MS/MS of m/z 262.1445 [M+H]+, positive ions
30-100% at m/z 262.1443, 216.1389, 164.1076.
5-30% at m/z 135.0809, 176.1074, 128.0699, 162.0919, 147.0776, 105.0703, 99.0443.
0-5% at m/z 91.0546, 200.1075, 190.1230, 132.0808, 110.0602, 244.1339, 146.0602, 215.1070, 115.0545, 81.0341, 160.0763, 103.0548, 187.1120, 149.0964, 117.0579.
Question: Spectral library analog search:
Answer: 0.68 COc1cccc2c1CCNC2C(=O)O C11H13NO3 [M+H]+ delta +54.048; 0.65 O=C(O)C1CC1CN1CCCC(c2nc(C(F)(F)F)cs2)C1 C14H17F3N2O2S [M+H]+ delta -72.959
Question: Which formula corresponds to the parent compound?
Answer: C15H19NO3
Question: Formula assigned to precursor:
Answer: C15H20NO3+
Question: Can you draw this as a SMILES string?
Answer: COc1cccc2c1CCN(C(C(=O)O)C1CC1)C2
Question: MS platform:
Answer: Bruker timsTOF Pro 2
Question: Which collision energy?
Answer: stepped 20/40/60 eV
Question: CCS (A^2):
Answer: 159.7
